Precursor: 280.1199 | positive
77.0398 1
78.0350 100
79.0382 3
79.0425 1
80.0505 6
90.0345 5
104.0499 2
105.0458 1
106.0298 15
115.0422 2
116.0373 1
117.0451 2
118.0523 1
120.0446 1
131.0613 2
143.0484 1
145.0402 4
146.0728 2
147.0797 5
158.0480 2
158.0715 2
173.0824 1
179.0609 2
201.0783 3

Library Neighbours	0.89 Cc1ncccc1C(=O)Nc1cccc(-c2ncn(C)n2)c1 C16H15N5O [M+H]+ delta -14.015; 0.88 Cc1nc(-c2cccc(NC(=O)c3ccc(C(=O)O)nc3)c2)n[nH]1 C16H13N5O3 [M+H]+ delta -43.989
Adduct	[M+H]+
Neutral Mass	279.1120
Candidate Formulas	C12H22FNOS2 (-0.2 ppm), C12H14FN5O2 (-1.9 ppm), C15H13N5O (+2.2 ppm), C15H21NS2 (+3.9 ppm), C9H15F2N5O3 (-6.0 ppm); 19 CHNOPSFCl formulas within 10 ppm
Formula	C15H13N5O
Groups	amide; benzene ring; pyridine
Smiles	Cn1cnc(-c2cccc(NC(=O)c3cccnc3)c2)n1
Instrument	Bruker timsTOF Pro 2
Collision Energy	60 eV
Ccs	173.0
